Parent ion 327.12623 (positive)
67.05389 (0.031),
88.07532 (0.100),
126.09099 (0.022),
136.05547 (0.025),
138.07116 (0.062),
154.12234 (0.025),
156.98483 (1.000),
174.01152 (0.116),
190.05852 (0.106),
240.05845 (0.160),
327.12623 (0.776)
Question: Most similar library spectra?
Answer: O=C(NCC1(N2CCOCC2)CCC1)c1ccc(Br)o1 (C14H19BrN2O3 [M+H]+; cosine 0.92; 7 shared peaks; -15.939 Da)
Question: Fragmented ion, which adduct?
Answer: [M+H]+
Question: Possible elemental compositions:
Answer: C11H21Cl2FN6 (+0.2 ppm), C16H20ClFN2O2 (-2.4 ppm), C17H18N4OS (-3.6 ppm), C9H16F6N4O2 (+3.7 ppm); 28 CHNOPSFCl formulas within 5 ppm
Question: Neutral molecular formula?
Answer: C16H20ClFN2O2
Question: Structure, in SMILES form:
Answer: O=C(NCC1(N2CCOCC2)CCC1)c1c(F)cccc1Cl
Question: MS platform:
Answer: Orbitrap ID-X
Question: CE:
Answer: stepped or merged NCE 20/45/60
